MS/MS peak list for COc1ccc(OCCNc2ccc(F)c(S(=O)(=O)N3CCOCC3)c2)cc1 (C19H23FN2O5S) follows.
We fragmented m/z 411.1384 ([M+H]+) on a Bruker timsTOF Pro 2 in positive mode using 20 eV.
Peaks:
[136.056, 8] <C8H7FN+>, [260.109, 6], [287.087, 100] <C12H16FN2O3S+>, [411.140, 53] <C19H24FN2O5S+>
